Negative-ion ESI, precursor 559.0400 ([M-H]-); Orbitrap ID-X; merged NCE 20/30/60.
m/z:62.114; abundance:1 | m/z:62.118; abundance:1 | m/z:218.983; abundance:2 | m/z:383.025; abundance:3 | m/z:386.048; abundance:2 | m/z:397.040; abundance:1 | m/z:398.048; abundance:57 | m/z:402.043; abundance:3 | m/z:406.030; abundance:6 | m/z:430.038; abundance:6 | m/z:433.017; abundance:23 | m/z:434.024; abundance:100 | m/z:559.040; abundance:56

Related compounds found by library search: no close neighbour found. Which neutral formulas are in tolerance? C17H16ClF2N10O4PS (+0.3 ppm), C17H23Cl2N4O11P (-0.9 ppm), C12H19ClF5N10O2PS2 (-1.3 ppm), C25H16Cl2F6N2O2 (-3.6 ppm), C24H13ClF4N6O2S (+4.9 ppm); 453 CHNOPSFCl formulas within 5 ppm. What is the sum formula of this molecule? C25H16Cl2F6N2O2. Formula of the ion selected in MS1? C25H15Cl2F6N2O2-. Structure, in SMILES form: c1cc(Cl)ccc1COc1ccc(-c2cc(C(F)(F)F)nn2C)c(O)c1-c1ccc(Cl)c(C(F)(F)F)c1.
